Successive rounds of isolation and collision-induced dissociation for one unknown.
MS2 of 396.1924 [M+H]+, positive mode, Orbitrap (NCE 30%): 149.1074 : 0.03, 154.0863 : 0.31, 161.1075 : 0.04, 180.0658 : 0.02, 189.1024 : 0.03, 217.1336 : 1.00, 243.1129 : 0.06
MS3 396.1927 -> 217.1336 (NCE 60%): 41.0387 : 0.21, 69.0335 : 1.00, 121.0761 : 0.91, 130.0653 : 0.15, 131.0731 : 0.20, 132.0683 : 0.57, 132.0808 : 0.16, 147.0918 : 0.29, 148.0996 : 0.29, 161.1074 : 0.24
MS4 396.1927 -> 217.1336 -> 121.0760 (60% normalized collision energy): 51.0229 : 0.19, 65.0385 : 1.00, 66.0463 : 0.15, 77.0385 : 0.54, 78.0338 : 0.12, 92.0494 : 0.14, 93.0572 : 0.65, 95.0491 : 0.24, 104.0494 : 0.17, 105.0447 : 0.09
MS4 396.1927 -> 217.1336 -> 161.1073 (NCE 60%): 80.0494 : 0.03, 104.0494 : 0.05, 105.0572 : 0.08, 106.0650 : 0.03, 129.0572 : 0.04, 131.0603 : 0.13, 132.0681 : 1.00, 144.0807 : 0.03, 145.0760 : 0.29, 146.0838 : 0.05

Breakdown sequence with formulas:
C22H26N3O4+ -(C9H9NO3)-> C13H17N2O+ -(C6H8O)-> C7H9N2+
C22H26N3O4+ -(C9H9NO3)-> C13H17N2O+ -(C3H4O)-> C10H13N2+
{"formula": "C22H25N3O4", "smiles": "COc1cc(NC(=O)Nc2ccc3c(c2)CCCN3C(=O)C2CC2)cc(OC)c1"}
